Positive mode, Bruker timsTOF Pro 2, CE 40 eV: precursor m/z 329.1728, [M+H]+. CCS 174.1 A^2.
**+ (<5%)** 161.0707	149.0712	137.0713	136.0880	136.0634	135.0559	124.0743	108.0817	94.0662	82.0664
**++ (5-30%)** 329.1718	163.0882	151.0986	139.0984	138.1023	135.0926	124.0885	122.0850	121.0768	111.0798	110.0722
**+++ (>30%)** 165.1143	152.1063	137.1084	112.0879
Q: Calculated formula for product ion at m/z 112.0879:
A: C5H10N3+
Q: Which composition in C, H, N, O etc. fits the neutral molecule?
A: C16H20N6O2
Q: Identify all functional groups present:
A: amide; tertiary amine; nitrile; furan
Q: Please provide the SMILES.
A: N#Cc1c(NC(=O)CN2CCn3c(CC)nnc3C2)oc(C)c1C
